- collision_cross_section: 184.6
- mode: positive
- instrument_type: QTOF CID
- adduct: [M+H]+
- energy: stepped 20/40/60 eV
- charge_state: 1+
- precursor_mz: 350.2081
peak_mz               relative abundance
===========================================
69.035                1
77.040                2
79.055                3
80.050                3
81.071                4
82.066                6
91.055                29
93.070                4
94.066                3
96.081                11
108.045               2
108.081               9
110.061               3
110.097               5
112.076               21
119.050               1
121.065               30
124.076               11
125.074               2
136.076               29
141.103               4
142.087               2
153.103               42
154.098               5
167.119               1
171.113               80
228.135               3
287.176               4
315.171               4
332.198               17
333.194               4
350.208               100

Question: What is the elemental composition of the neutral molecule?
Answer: C18H27N3O4
Question: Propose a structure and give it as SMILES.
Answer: COc1ccccc1CN(C)C(=O)CN1CCCC(O)(CC(N)=O)C1
